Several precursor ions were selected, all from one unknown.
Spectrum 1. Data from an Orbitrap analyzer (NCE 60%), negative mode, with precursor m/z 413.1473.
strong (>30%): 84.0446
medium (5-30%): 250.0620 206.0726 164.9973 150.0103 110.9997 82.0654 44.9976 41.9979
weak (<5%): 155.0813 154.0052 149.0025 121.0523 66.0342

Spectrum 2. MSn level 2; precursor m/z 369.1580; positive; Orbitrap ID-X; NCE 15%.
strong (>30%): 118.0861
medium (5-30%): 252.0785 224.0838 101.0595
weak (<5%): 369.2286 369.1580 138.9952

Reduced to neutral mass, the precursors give 368.1491 from 413.1473 as [M+HCOO]-; 368.1507 from 369.1580 as [M+H]+.
Question: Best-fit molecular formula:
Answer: C18H25ClN2O4
Question: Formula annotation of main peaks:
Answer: from the [M+HCOO]- precursor, 250.0620 C13H13ClNO2-, 206.0726 C12H13ClN-, 150.0103 C8H5ClN-, 84.0446 C4H6NO-, 41.9979 CNO-
Question: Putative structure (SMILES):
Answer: COC(=O)CCCNC(=O)C(CC(C)C)NC(=O)c1ccc(Cl)cc1
